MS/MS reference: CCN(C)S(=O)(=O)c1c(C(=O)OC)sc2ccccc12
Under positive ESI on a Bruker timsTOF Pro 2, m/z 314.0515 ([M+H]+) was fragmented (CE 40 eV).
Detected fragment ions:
Intense, >30% | 133.0119 [C8H5S+] / 161.0065 [C9H5OS+] / 175.0094 / 175.9937 [C9H4O2S+] / 190.0327 / 224.9683 [C9H5O3S2+] / 253.9945 [C10H8NO3S2+]
Moderate, 5-30% | 89.0390 / 120.0035 / 137.0066 / 149.0064 [C8H5OS+] / 152.9834 [C7H5S2+] / 189.0248 / 226.9637 / 254.9936 / 255.9914
Collision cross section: 160.5
